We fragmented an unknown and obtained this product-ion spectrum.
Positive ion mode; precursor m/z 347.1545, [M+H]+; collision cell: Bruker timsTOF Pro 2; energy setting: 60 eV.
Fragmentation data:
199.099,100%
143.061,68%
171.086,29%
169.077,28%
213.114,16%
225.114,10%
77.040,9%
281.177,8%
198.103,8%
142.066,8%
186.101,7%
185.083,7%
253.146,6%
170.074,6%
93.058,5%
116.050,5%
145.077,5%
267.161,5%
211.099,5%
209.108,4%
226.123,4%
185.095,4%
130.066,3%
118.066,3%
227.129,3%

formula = C17H22N4O2S
smiles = c1(Nc2cc(N3CCC(C)(C)S(=O)(=O)CC3)ncn2)ccccc1
